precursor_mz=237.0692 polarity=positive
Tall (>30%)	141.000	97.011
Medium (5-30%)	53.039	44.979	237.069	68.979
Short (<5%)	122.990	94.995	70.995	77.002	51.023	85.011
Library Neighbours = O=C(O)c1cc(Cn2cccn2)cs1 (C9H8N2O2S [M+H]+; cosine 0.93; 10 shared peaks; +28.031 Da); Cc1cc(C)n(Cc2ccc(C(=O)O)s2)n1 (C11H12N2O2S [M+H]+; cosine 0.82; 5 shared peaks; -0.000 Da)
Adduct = [M+H]+
Neutral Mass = 236.0619
Formula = C11H12N2O2S
Fragments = 141.000 C6H5O2S+, 122.990 C6H3OS+, 97.011 C5H5S+, 94.995 C5H3S+
Groups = carboxylic acid; thiophene; pyrazole
Smiles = Cc1cc(C)n(Cc2csc(C(=O)O)c2)n1
Instrument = Orbitrap ID-X, MSn scans merged into one pseudo-MS2
Collision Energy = NCE 20/30/40/60 merged
